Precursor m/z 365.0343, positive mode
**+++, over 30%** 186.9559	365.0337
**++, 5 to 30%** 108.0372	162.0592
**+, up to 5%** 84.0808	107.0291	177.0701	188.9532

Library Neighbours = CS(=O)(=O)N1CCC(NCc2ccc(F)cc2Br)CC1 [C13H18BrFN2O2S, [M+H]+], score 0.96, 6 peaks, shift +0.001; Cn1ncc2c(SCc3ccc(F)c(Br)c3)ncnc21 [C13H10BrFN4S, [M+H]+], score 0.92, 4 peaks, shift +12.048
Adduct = [M+H]+
Formula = C13H18BrFN2O2S
Fragments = 186.9559 C7H5BrF+, 162.0592 C6H12NO2S+, 108.0372 C7H5F+, 107.0291 C7H4F+, 84.0808 C5H10N+
Smiles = CS(=O)(=O)N1CCC(NCc2ccc(F)c(Br)c2)CC1
Name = N-[(3-bromo-4-fluorophenyl)methyl]-1-methanesulfonylpiperidin-4-amine
Instrument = Bruker timsTOF Pro 2
Collision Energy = stepped 20/40/60 eV
Ccs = 173.1
